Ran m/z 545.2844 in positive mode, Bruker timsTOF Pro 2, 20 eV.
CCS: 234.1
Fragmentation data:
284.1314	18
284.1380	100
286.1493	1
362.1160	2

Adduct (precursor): [2M+Na]+
Which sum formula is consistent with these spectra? C14H19N3O2
What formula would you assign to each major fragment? 284.1380 C14H19N3NaO2+
